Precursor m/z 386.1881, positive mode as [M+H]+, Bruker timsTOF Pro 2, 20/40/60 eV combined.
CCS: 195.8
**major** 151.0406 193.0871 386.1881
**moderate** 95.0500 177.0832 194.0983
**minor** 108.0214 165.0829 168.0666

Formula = C21H24FN3O3
Smiles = c1(OC(C)C)cc(OC)ccc1C(=O)NCCc1nc2cc(F)ccc2n1C
